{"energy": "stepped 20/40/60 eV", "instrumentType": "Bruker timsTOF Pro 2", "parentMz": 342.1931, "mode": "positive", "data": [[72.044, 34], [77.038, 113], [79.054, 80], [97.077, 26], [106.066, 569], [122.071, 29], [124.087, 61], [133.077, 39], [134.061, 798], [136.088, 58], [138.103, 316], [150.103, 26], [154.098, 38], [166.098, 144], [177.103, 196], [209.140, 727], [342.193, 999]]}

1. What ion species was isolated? [M+H]+
2. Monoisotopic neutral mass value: 341.1852
3. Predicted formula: C18H23N5O2
4. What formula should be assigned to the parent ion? C18H24N5O2+
5. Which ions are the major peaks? 209.140 C10H17N4O+, 177.103 C10H13N2O+, 166.098 C8H12N3O+, 138.103 C7H12N3+, 134.061 C8H8NO+, 124.087 C6H10N3+, 106.066 C7H8N+, 77.038 C6H5+
6. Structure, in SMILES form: Cc1ccc(CC(=O)N2CCOC(c3ccnc(N(C)C)n3)C2)cn1
